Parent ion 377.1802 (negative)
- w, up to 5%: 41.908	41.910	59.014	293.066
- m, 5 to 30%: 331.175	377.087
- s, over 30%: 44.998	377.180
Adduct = [M+HCOO]-
Neutral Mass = 332.1835
Candidate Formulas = C14H27F3O5 (+2.8 ppm), C17H27ClF2N2 (-3.3 ppm), C16H28O7 (-4.5 ppm); 15 CHNOPSFCl formulas within 5 ppm
Formula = C16H28O7
Fragments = 331.175 C16H27O7-; 44.998 CHO2-
Class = Organic oxygen compounds > Organooxygen compounds
Groups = alcohol; glycoside
Name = (1R,4S,6R)-1,3,3-Trimethyl-2-oxabicyclo[2.2.2]oct-6-yl beta-D-glucopyranoside
Smiles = CC1(C)OC2(C)CCC1CC2OC1OC(CO)C(O)C(O)C1O
Reported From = Atractylodes lancea, Atractylodes japonica, Salvia officinalis, Salvia bucharica
Instrument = Orbitrap ID-X
Collision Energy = NCE 15
